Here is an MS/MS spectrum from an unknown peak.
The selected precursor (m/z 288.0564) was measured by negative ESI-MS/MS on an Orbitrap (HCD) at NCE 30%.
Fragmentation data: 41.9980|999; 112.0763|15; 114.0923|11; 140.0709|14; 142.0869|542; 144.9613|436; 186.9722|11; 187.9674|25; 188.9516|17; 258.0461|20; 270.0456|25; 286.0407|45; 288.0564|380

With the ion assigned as [M-H]-, the free molecule has mass 288.0564 + 1.0073 = 289.0637.
There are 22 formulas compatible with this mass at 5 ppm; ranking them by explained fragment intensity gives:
C13H17Cl2NO2 +0.1 ppm, 99%
C12H17ClNO3P +0.8 ppm, 99%
C8H16FNO7S +1.8 ppm, 99%
C7H14F2N3O5P -0.8 ppm, 79%
Equal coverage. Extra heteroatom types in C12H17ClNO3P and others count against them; C13H17Cl2NO2 stands (+0.1 ppm, RDBE 5).
MS2 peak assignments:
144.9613 C6H3Cl2-, loss of C7H13NO2
142.0869 C7H12NO2-, loss of C6H4Cl2
41.9980 CNO-, loss of C12H16Cl2O; cyanate
For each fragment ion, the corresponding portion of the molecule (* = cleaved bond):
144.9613 *c1cc(Cl)cc(Cl)c1
142.0869 *C(=O)NC(CO)CC(C)C
Confirmed: CC(C)CC(CO)NC(=O)c1cc(Cl)cc(Cl)c1 (C13H17Cl2NO2).
Note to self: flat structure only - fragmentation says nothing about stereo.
